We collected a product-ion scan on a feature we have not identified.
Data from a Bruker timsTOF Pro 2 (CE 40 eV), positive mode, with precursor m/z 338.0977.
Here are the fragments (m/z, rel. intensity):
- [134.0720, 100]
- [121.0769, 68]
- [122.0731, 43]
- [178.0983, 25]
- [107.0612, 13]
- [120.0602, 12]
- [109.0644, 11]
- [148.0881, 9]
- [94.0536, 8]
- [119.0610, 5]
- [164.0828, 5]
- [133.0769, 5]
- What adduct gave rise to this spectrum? [M+H]+
- Top-ranked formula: C15H16FN3O3S
- Determine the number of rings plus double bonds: 9
- Please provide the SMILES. O=S(=O)(Nc1cccnc1N1CCOCC1)c1cccc(F)c1
